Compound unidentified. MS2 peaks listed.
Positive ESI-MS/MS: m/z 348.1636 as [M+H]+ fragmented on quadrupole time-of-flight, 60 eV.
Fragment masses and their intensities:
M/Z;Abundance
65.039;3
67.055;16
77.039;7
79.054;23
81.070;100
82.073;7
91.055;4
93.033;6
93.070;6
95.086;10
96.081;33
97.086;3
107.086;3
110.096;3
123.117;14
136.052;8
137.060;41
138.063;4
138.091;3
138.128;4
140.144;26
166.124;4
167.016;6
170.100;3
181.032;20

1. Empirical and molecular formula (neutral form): C19H25NO3S
2. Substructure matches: amide, thioether, benzene ring, piperidine
3. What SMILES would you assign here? O=C(CSc1ccc2c(c1)OCCO2)N1CCCC2CCCCC21
4. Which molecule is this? 1-(decahydroquinolin-1-yl)-2-(2,3-dihydro-1,4-benzodioxin-6-ylsulfanyl)ethan-1-one
